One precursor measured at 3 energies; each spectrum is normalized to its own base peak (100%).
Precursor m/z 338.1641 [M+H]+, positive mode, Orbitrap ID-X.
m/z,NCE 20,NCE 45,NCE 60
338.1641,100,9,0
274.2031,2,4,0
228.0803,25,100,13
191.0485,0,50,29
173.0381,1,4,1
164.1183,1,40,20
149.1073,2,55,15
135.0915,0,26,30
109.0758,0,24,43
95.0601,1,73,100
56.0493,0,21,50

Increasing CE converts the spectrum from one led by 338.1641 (C15H24N5O2S+) to one led by 95.0601 (C5H7N2+).
Fragments	228.0803 C9H14N3O2S+, 164.1183 C9H14N3+, 149.1073 C9H13N2+, 135.0915 C8H11N2+, 109.0758 C6H9N2+, 95.0601 C5H7N2+, 56.0493 C3H6N+
Formula	C15H23N5O2S
Smiles	CCn1cc(S(=O)(=O)N2CCCC(c3ccn(C)n3)C2)nc1C
